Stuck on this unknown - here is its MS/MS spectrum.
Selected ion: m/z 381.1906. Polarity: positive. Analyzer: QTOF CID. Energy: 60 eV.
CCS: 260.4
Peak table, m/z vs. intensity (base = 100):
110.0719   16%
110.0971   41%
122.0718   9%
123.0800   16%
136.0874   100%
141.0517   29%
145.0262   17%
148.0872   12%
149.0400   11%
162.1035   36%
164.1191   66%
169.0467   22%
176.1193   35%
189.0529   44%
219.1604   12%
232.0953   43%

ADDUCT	[M+H]+
FORMULA	C19H23F3N4O
SMILES	FC(F)(F)c1ccc(OCCN2CCCC(c3nnc4n3CCC4)C2)cc1
NAME	3-{5H,6H,7H-pyrrolo[2,1-c][1,2,4]triazol-3-yl}-1-{2-[4-(trifluoromethyl)phenoxy]ethyl}piperidine
